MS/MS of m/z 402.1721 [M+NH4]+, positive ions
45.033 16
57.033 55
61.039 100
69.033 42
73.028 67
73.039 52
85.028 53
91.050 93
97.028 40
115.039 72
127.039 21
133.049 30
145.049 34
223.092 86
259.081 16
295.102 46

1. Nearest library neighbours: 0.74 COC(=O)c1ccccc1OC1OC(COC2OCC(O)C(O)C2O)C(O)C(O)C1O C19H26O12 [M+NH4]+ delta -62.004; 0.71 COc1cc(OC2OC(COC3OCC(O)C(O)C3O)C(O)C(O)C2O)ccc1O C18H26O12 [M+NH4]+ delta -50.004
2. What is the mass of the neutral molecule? 384.1380
3. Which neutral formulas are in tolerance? C16H25N4O3PS (-0.6 ppm), C13H24N2O11 (+0.7 ppm), C11H24ClF3N4O5 (-1.2 ppm), C14H28N2O6S2 (-1.6 ppm), C13H23F6N2O2P (-4.8 ppm); 59 CHNOPSFCl formulas within 5 ppm
4. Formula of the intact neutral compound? C13H24N2O11
5. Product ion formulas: 223.092 C7H15N2O6+; 115.039 C5H7O3+; 91.050 C2H7N2O2+; 73.028 C3H5O2+; 61.039 CH5N2O+
6. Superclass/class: Organic oxygen compounds > Organooxygen compounds
7. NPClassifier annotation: Alkaloids; Pseudoalkaloids
8. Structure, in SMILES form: C(OC1OCC(O)C(O)C1O)C1OC(OCN=[N+](C)[O-])C(O)C(O)C1O
9. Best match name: Macrozamin
10. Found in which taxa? Cycas revoluta, Cycas media
11. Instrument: Orbitrap ID-X
12. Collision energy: stepped or merged NCE 15/20/60
